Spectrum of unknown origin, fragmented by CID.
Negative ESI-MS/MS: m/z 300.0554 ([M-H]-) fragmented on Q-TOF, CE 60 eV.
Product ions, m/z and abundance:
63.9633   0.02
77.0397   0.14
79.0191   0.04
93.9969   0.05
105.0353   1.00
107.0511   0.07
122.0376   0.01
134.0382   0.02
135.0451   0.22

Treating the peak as [M-H]- leaves a neutral of 300.0554 + 1.0073 = 301.0627 Da.
49 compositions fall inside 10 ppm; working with C12H15NO6S (+2.2 ppm; RDBE 6).
Interpreting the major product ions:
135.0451 C8H7O2-, loss of C4H7NO4S
107.0511 C7H7O-, loss of C5H7NO5S
105.0353 C7H5O-, loss of C5H9NO5S
93.9969 CH4NO2S-, loss of C11H10O4
77.0397 C6H5-, loss of C6H9NO6S
For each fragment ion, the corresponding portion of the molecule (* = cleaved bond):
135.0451 *c1cc2c(cc1C)OCO2
93.9969 *N(C)S(*)(=O)=O
The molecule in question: 2-(N-methyl-6-methyl-1,3-dioxaindane-5-sulfonamido)propanoic acid (C12H15NO6S), SMILES C(=O)(O)C(C)N(C)S(=O)(=O)c1cc2c(cc1C)OCO2.
